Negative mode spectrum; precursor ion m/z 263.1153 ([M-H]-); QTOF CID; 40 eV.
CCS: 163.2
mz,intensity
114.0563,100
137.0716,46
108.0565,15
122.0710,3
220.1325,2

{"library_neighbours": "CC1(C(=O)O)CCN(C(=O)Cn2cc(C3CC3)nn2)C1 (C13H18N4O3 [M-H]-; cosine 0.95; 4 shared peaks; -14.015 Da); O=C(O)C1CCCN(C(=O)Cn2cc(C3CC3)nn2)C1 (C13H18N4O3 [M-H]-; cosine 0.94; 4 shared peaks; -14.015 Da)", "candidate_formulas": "C12H16N4O3 (+1.3 ppm), C9H17FN4O4 (-3.1 ppm), C12H16F4N2 (-9.0 ppm); 12 CHNOPSFCl formulas within 10 ppm", "formula": "C12H16N4O3", "smiles": "O=C(O)C1CCN(C(=O)Cn2cc(C3CC3)nn2)C1", "name": "1-[2-(4-cyclopropyl-1H-1,2,3-triazol-1-yl)acetyl]pyrrolidine-3-carboxylic acid"}
